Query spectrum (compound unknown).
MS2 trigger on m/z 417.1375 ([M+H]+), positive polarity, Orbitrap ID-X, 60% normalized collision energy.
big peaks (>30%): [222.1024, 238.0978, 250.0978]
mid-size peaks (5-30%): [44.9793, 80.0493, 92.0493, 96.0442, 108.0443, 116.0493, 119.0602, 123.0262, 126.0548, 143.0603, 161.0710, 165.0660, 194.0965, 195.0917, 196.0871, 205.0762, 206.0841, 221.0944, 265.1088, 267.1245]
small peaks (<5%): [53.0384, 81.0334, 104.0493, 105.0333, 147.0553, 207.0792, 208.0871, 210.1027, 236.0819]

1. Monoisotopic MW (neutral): 416.1307
2. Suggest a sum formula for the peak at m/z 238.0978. C14H12N3O+
3. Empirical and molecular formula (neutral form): C23H20N4O2S
4. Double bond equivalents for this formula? 16
5. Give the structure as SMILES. O=C(CSc1ccccc1)N1CCc2nc3cc(-c4ccccc4)[nH]n3c(=O)c2C1
6. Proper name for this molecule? 2-phenyl-7-[2-(phenylsulfanyl)acetyl]-5,6,7,8-tetrahydropyrazolo[1,5-a]pyrido[4,3-d]pyrimidin-9(1H)-one
